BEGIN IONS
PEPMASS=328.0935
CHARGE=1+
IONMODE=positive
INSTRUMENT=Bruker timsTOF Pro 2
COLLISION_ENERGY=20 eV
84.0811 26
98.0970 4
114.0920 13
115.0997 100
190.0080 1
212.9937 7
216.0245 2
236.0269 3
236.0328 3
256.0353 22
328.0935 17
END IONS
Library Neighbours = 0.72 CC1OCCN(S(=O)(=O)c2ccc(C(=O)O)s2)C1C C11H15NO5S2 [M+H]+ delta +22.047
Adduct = [M+H]+
Formula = C11H16F3N3O3S
Fragments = 212.9937 C5H4F3N2O2S+, 115.0997 C6H13NO+, 114.0920 C6H12NO+, 98.0970 C6H12N+, 84.0811 C5H10N+
Smiles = Cn1cc(S(=O)(=O)N2CCOC(C)(C)C2)c(C(F)(F)F)n1
